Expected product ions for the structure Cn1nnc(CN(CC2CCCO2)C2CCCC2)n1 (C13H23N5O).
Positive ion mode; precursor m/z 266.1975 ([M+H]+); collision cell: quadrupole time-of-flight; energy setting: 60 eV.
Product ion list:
mid-size peaks: 69.0456; 69.0705; 80.0504; 83.0499; 96.0815; 102.0917; 114.0924
big peaks: 67.0552; 70.0659; 84.0817; 85.0517; 85.0654
